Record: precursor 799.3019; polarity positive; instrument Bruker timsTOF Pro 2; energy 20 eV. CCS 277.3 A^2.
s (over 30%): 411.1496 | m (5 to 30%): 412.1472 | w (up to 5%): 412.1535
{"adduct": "[2M+Na]+", "formula": "C19H24N4O3S"}
